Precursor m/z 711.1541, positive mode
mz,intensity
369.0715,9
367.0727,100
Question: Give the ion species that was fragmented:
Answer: [2M+Na]+
Question: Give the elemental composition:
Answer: C17H16N2O4S
Question: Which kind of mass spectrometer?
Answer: Bruker timsTOF Pro 2
Question: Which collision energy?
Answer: 40 eV
Question: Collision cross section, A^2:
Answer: 258.2
